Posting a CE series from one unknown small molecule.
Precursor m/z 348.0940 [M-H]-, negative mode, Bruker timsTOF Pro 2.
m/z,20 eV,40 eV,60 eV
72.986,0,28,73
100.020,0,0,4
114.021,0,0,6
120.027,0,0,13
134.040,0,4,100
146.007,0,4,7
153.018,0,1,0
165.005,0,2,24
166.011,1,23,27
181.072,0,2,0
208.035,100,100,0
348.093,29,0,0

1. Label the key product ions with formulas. 208.035 C9H7FN3S-
2. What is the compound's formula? C15H16FN5O2S
3. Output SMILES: CN1CC(NC(=O)Nc2nnc(Cc3cccc(F)c3)s2)CC1=O
